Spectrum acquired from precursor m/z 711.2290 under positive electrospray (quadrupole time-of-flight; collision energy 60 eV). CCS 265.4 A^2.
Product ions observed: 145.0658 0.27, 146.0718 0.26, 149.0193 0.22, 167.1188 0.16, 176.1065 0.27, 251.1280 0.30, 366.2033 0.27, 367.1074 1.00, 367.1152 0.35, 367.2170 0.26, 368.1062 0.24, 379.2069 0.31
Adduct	[2M+Na]+
Formula	C18H20N2O3S
Groups	amide; sulfonamide; benzene ring
Smiles	CNS(=O)(=O)c1ccc(NC(=O)c2ccc3c(c2)CCC3)cc1C
